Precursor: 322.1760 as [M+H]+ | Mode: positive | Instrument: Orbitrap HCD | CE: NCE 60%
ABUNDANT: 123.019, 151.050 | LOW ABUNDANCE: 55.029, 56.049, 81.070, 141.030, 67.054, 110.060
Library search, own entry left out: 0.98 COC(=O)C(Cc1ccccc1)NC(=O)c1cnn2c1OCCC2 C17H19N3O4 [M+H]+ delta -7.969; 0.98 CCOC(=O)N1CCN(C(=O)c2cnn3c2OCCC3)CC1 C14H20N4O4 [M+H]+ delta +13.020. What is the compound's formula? C16H23N3O4. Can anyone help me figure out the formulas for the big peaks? 151.050 C7H7N2O2+; 123.019 C5H3N2O2+; 55.029 C2H3N2+. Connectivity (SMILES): C1COC2(CCOCC2)CCN1C(=O)c1cnn2c1OCCC2.
